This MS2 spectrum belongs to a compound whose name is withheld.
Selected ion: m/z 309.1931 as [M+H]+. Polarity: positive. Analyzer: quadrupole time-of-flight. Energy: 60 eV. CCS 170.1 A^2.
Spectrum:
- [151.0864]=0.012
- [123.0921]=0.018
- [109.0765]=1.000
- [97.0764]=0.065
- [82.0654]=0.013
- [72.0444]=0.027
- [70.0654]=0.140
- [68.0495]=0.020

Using [M+H]+, the arithmetic 309.1931 - 1.0073 gives 308.1858 Da for M.
Elemental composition C15H24N4O3 (+3.2 ppm, RDBE 6), picked from 15 formulas within 10 ppm.
So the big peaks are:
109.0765 C6H9N2+, loss of C9H16N2O3
97.0764 C5H9N2+, loss of C10H16N2O3
70.0654 C4H8N+, loss of C11H17N3O3; pyrrolinium (proline/pyrrolidine immonium)
Cleavage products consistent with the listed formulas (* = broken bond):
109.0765 *Cc1cnn(C)c1C
97.0764 *c1cnn(C)c1C
70.0654 *C1CCN(*)C1
Spectrum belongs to 1-[3-(1,5-dimethyl-1H-pyrazol-4-yl)propanoyl]pyrrolidin-3-yl N,N-dimethylcarbamate (C15H24N4O3); structure given as Cc1c(CCC(=O)N2CCC(OC(=O)N(C)C)C2)cnn1C.
